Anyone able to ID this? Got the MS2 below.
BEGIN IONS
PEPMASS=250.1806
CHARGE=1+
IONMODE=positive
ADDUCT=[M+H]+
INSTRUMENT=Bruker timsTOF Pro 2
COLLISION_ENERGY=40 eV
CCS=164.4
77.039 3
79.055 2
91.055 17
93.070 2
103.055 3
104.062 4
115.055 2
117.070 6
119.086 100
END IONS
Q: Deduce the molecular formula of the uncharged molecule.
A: C15H23NO2
Q: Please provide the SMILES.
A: Cc1ccc(CNCC2(O)CCOCC2)c(C)c1
